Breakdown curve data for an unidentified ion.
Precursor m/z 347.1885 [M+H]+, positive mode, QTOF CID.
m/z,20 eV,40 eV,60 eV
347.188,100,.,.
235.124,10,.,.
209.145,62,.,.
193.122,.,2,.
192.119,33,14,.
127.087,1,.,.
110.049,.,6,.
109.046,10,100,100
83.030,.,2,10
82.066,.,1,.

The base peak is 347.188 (C18H24FN4O2+) when the collision energy is low and 109.046 (C7H6F+) when it is high.
Based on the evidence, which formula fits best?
C18H23FN4O2
Putative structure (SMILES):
Cc1cc(CNC(=O)NC2CCN(Cc3ccc(F)cc3)CC2)on1
